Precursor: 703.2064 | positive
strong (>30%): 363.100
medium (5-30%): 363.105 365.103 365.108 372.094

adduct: [2M+Na]+
formula: C18H17ClN4O
instrument: Bruker timsTOF Pro 2
collision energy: 20 eV
